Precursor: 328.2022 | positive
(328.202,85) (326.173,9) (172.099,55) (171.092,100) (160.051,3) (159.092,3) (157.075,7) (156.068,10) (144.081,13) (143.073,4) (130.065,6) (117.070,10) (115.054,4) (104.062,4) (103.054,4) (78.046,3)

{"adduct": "[M+H]+", "neutral_mass": "327.1947", "formula": "C19H25N3O2", "fragments": "172.099 C11H12N2+; 171.092 C11H11N2+; 156.068 C10H8N2+; 144.081 C10H10N+; 117.070 C9H9+", "smiles": "Cc1cc(-n2ccnc2)ccc1CN1CCOC(C2CCCO2)C1", "instrument": "Bruker timsTOF Pro 2", "collision_energy": "20/40/60 eV combined", "ccs": "192.2"}
